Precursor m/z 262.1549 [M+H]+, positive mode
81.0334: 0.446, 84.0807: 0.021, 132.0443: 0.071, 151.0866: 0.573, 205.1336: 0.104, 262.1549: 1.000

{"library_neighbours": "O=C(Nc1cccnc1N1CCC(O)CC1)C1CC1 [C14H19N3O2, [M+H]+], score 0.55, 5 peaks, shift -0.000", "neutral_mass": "261.1477", "candidate_formulas": "C14H19N3O2 (-0.4 ppm), C9H20ClN7 (+2.9 ppm), C7H19N9S (-3.0 ppm), C9H19F4N3O (+4.6 ppm), C11H20FN3O3 (-4.8 ppm)", "formula": "C14H19N3O2", "fragments": "151.0866 C8H11N2O+; 132.0443 C8H6NO+; 81.0334 C5H5O+", "rdbe": "7", "groups": "amide; furan; pyrazole", "smiles": "CCn1nc(C)c(C(=O)N(C)Cc2ccoc2)c1C", "instrument": "Orbitrap ID-X", "collision_energy": "NCE 20%"}
